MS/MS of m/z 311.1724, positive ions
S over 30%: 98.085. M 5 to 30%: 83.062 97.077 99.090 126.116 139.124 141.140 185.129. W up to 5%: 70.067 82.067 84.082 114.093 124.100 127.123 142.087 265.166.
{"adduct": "[M+H]+", "formula": "C14H22N4O4", "smiles": "CCC(C(=O)O)N1CCN(CC(=O)Nc2cc(C)on2)CC1", "instrument": "Bruker timsTOF Pro 2", "collision_energy": "40 eV", "ccs": "176.7"}
